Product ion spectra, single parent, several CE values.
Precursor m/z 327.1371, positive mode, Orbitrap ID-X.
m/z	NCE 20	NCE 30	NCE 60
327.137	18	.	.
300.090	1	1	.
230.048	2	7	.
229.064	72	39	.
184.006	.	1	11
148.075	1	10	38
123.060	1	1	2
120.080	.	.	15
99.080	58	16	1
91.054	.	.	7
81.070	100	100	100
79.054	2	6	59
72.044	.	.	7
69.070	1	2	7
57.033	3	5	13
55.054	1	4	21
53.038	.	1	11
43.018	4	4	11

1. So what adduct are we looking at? [M+H]+
2. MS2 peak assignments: 229.064 C9H13N2O3S+; 184.006 C7H6NO3S+; 148.075 C9H10NO+; 120.080 C8H10N+; 99.080 C6H11O+; 81.070 C6H9+; 79.054 C6H7+; 57.033 C3H5O+
3. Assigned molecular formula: C15H22N2O4S
4. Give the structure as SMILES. C1CC(NS(=O)(=O)c2cccc(C(=O)N(C)C)c2)CCCO1
